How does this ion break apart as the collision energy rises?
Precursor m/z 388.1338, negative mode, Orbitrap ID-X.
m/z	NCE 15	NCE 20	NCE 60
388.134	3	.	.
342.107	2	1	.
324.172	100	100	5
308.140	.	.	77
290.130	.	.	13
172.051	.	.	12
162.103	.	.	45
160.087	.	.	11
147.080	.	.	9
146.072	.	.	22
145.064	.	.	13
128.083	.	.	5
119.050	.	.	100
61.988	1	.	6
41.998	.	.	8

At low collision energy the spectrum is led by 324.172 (C19H22N3O2-); at high energy, 119.050 (C8H7O-) takes over.
Precursor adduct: [M-H]-
Which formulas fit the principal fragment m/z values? 324.172 C19H22N3O2-, 308.140 C18H18N3O2-, 290.130 C18H16N3O-, 162.103 C9H12N3-, 160.087 C9H10N3-, 119.050 C8H7O-
So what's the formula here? C19H23N3O4S
Best-matching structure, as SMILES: COc1ccc(CCC(=O)Nc2cc3c(cc2C)N(C)S(=O)(=O)N3C)cc1
